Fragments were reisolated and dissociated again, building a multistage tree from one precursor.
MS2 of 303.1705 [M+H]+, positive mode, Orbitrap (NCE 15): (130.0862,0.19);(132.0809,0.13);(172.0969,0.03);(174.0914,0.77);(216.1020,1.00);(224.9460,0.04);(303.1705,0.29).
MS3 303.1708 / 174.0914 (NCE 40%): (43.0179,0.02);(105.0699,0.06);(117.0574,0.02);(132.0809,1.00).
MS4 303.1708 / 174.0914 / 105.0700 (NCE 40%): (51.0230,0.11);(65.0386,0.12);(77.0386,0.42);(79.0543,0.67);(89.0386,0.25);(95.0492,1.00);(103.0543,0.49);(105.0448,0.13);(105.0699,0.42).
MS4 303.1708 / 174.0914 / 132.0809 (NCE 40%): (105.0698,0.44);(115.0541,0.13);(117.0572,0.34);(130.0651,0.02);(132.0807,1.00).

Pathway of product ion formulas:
C17H23N2O3+, minus C6H11NO2 gives C11H12NO+, minus C3H3NO gives C8H9+
C17H23N2O3+, minus C6H11NO2 gives C11H12NO+, minus C2H2O gives C9H10N+
formula	C17H22N2O3
smiles	CC(=O)N1CCc2ccccc2C1CC(=O)N1CC(C)(O)C1
